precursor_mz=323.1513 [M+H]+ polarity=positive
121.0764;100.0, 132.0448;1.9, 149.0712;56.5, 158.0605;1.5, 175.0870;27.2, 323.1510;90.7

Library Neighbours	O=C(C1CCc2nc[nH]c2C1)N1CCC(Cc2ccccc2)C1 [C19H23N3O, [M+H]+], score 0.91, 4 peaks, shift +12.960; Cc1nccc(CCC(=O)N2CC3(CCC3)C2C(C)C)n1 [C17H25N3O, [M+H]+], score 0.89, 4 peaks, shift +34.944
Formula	C18H18N4O2
Precursor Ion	C18H19N4O2+
Fragments	175.0870 C10H11N2O+; 149.0712 C8H9N2O+; 121.0764 C7H9N2+
Smiles	N#Cc1ccc(OC2CN(C(=O)C3CCCc4cn[nH]c43)C2)cc1
Instrument	Bruker timsTOF Pro 2
Collision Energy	20 eV
Ccs	186.4
